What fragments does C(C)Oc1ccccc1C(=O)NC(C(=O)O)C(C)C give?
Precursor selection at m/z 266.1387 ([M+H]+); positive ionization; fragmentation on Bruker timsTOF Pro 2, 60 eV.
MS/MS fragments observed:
#1 65.0387=36.3 C5H5+
#2 77.0387=37.2 C6H5+
#3 91.0540=12.9 C7H7+
#4 93.0334=80.2 C6H5O+
#5 93.0697=4.5 C7H9+
#6 103.0540=18.8 C8H7+
#7 121.0288=100.0 C7H5O2+
#8 121.0641=4.4 C8H9O+
#9 131.0491=20.3 C9H7O+
CCS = 159.1
